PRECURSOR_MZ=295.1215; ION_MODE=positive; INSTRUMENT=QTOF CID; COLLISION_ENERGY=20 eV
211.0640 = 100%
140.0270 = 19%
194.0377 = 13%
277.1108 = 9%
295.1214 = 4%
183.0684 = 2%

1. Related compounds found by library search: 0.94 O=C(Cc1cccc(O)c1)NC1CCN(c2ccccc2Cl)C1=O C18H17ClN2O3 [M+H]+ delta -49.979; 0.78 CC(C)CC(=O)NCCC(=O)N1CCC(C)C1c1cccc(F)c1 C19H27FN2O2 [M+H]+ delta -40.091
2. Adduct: [M+H]+
3. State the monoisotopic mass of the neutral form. 294.1135
4. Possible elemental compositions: C15H19ClN2O2 (+2.4 ppm), C7H17F3N4O5 (-3.0 ppm), C11H12F2N8 (-3.7 ppm); 33 CHNOPSFCl formulas within 10 ppm
5. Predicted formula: C15H19ClN2O2
6. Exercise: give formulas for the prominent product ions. 277.1108 C15H18ClN2O+; 211.0640 C10H12ClN2O+; 194.0377 C10H9ClNO+; 140.0270 C7H7ClN+
7. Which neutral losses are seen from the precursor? H2O (water) to 277.1108
8. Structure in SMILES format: CCCCC(=O)NC1CCN(c2ccccc2Cl)C1=O
